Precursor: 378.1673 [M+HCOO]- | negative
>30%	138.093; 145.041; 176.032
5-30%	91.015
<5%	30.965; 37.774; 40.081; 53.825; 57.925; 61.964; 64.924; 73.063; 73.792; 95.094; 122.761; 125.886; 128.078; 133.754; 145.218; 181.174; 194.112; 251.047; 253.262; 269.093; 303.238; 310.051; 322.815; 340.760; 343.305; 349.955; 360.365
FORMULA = C17H23N3O4
PRECURSOR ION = C18H24N3O6-
FRAGMENTS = 269.093 C15H13N2O3-; 145.041 C8H5N2O-; 138.093 C8H12NO-
NAME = 1-[(1,3-dioxaindan-5-yl)methyl]-3-(1-tert-butyl-5-oxopyrrolidin-3-yl)urea
SMILES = CC(C)(C)N1CC(NC(=O)NCc2ccc3c(c2)OCO3)CC1=O
INSTRUMENT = Bruker timsTOF Pro 2
COLLISION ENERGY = 60 eV
CCS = 198.3
